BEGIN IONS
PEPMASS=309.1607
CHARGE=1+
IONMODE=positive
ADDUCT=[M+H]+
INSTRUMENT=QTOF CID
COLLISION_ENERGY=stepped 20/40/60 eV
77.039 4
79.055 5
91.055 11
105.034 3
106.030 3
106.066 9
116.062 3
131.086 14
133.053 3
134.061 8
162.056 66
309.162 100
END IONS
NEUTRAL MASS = 308.1525
PRECURSOR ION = C19H21N2O2+
FRAGMENTS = 162.056 C9H8NO2+; 134.061 C8H8NO+; 133.053 C8H7NO+; 131.086 C10H11+; 106.066 C7H8N+; 91.055 C7H7+; 79.055 C6H7+; 77.039 C6H5+
DIAGNOSTIC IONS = 105.034 = benzoyl; 91.055 = benzyl/tropylium; 77.039 = phenyl
FORMULA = C19H20N2O2
RDBE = 11
GROUPS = amide; aniline nitrogen; benzene ring; pyrrolidine
SMILES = c1ccccc1C1CCN(C(=O)c2cccc3c2OCCN3)C1
NAME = 8-(3-phenylpyrrolidine-1-carbonyl)-3,4-dihydro-2H-1,4-benzoxazine
